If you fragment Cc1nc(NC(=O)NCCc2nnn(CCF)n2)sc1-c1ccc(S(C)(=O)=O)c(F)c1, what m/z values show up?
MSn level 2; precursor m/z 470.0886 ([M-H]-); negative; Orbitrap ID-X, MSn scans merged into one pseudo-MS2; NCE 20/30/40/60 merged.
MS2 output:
High (over 30%): 218.995, 243.990, 285.016, 442.081, 470.087
Mid (5 to 30%): 173.007, 216.979, 258.006, 347.060, 367.045, 381.048, 422.074
